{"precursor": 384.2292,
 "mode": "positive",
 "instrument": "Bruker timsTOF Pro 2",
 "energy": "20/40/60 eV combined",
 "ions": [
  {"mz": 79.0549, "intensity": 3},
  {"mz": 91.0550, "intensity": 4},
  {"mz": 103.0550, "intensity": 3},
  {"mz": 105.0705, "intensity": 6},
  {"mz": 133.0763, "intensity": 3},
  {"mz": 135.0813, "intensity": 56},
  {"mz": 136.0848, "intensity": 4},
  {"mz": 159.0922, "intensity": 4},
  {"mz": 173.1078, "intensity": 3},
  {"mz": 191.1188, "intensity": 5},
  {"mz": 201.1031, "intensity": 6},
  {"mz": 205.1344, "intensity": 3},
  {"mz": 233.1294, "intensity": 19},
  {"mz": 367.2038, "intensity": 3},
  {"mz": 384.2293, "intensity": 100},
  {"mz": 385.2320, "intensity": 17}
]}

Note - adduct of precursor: [M+H]+. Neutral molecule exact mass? 383.2209. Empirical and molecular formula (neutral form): C22H29N3O3. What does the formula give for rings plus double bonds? 10. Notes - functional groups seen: amide; methoxy; benzene ring; pyrazole. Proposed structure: COCCn1nccc1C12CCC(C1)C2C(=O)NCc1cc(C)cc(OC)c1. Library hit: N-[(3-methoxy-5-methylphenyl)methyl]-1-[1-(2-methoxyethyl)-1H-pyrazol-5-yl]bicyclo[2.1.1]hexane-5-carboxamide.
